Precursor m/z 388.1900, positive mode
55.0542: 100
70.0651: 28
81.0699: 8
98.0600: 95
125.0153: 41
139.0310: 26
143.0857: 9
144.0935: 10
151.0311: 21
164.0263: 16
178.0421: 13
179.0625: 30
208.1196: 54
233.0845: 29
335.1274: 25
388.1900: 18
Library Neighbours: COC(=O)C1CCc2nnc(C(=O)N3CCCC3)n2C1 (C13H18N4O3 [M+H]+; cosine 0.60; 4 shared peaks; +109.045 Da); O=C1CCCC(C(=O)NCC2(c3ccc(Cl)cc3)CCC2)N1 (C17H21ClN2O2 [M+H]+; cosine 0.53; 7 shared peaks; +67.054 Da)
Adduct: [M+H]+
Candidate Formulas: C20H26ClN5O (+0.3 ppm), C17H32ClF2NO2S (+4.4 ppm), C19H31Cl2N3O (-4.4 ppm), C16H32F2NO3PS (+4.8 ppm); 41 CHNOPSFCl formulas within 5 ppm
Formula: C20H26ClN5O
Smiles: Cn1c(C(=O)N2CCCC2)nnc1N1CCC(C)(c2cccc(Cl)c2)CC1
Instrument: Orbitrap ID-X
Collision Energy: NCE 60
